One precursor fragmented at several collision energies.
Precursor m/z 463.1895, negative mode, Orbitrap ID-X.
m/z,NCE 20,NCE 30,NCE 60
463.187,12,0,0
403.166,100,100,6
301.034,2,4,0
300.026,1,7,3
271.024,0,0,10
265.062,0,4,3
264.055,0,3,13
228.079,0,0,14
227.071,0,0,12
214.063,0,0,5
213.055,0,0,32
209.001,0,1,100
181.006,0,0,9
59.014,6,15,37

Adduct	[M-H]-
Fragments	264.055 C14H13ClO3-, 228.079 C14H12O3-, 227.071 C14H11O3-, 213.055 C13H9O3-, 59.014 C2H3O2-
Formula	C25H33ClO6
Class	Organooxygen compounds / Carbonyl compounds
Smiles	CC(=O)OC(CC1(C)C(C)CCC(=O)C1C)C(C)=CCc1c(O)c(Cl)c(C)c(C=O)c1O
